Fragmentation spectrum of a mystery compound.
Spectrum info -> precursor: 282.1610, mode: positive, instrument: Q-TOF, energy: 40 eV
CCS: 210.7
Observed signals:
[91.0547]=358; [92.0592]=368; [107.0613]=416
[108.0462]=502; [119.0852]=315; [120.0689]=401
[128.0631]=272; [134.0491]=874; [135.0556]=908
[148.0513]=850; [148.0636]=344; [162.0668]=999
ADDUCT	[M+H]+
FORMULA	C17H19N3O
SMILES	o1nc(C)c2cc(CNC(C)(C)c3ccccc3)cnc12
